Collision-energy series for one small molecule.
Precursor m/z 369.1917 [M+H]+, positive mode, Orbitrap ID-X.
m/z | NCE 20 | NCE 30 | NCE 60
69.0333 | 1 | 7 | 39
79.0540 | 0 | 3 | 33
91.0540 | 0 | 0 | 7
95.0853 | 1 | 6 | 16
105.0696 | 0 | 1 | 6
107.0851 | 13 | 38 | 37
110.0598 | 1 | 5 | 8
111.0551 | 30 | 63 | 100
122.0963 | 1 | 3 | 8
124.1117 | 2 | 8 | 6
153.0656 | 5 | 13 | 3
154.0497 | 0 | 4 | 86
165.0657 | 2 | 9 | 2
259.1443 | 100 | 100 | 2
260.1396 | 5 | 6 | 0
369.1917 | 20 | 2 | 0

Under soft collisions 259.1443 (C15H19N2O2+) leads; under hard collisions 111.0551 (C5H7N2O+) leads.
fragments: 259.1443 C15H19N2O2+, 153.0656 C7H9N2O2+, 111.0551 C5H7N2O+, 107.0851 C8H11+, 95.0853 C7H11+, 79.0540 C6H7+
formula: C20H24N4O3
smiles: Cc1cnc(OCC23CCCC2CN(C(=O)c2cc(C4CC4)on2)C3)nc1
